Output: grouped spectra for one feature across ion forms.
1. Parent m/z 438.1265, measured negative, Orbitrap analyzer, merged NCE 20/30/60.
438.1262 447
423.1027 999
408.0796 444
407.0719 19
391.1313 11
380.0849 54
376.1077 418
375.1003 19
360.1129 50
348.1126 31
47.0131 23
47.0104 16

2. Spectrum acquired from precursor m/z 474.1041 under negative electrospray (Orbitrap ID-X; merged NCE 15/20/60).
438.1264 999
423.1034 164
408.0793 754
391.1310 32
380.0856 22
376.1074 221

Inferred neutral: 439.1338 from 438.1265 as [M-H]-, 439.1347 from 474.1041 as [M+Cl]-
Suggest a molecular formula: C26H21N3O2S. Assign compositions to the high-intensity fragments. from the [M+Cl]- precursor, 438.1264 C26H20N3O2S-; 423.1034 C25H17N3O2S-. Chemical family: Imidazoles. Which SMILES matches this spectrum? COc1ccc2cc(-c3nc(-c4ccc([S+](C)[O-])cc4)[nH]c3-c3ccncc3)ccc2c1.
